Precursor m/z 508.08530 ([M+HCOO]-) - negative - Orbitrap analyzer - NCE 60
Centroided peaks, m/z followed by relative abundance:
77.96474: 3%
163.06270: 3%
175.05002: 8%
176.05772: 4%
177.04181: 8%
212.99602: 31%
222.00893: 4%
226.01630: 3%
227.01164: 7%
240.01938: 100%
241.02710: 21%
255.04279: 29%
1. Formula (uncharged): C20H21N3O6S2
2. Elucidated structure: COc1ccc(N2C(=O)CCS2(=O)=O)cc1S(=O)(=O)NCCc1c[nH]c2ccccc12
